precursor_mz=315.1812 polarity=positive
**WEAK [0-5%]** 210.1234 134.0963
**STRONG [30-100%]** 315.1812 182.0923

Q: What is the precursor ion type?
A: [M+H]+
Q: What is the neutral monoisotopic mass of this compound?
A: 314.1743
Q: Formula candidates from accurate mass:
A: C17H22N4O2 (-1.1 ppm), C9H24ClFN8O (-2.0 ppm), C10H22N10S (-3.3 ppm), C10H19FN10O (+3.8 ppm), C14H28F2O3S (+3.8 ppm); 16 CHNOPSFCl formulas within 5 ppm
Q: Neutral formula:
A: C17H22N4O2
Q: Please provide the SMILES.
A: COCc1nc(OC)cc(N2CC(C)(C)C2c2cccnc2)n1
Q: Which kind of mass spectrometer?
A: Orbitrap ID-X
Q: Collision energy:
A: 20% (normalized)
